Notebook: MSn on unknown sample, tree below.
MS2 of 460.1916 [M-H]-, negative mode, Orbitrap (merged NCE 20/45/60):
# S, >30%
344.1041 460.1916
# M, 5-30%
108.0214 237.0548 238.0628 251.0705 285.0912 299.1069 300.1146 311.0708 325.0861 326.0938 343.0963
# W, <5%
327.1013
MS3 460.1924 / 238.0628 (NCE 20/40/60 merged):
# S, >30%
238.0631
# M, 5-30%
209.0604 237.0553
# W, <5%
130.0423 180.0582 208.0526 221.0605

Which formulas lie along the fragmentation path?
C28H27FNO4-, minus C13H17FNO gives C15H10O3-
formula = C28H28FNO4
smiles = CC1=C(c2cccc(O)c2)C(c2ccc(OCCN3CC(CF)C3)cc2)Oc2ccc(O)cc21
